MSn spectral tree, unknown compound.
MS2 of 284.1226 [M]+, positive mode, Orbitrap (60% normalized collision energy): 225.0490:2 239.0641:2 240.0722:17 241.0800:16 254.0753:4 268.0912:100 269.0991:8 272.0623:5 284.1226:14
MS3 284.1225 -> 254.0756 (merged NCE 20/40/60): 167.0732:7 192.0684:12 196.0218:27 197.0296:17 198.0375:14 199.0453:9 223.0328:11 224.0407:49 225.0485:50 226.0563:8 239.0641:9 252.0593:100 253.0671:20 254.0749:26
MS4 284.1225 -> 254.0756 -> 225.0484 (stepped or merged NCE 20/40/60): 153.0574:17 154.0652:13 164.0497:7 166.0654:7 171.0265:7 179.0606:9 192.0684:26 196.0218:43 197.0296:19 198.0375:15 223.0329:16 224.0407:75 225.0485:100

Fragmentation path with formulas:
C16H18N3S+ -(C2H6)-> C14H12N3S+ -(CH3N)-> C13H9N2S+
Q: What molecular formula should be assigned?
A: C16H18N3S+
Q: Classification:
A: Organoheterocyclic compounds > Benzothiazines
Q: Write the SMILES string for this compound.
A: CN(C)c1ccc2nc3ccc(=[N+](C)C)cc-3sc2c1
